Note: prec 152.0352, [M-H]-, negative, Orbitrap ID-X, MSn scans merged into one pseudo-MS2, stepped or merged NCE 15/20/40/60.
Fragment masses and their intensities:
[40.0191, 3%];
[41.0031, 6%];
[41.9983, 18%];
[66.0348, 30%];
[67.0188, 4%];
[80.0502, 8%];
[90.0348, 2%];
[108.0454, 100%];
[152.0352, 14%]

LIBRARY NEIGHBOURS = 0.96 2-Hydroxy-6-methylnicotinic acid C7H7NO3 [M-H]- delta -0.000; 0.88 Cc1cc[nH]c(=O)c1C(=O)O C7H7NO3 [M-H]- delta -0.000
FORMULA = C7H7NO3
PRECURSOR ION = C7H6NO3-
FRAGMENTS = 108.0454 C6H6NO-; 80.0502 C5H6N-; 66.0348 C4H4N-; 41.9983 CNO-
SMILES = Cc1cc(C(=O)O)cc(=O)[nH]1
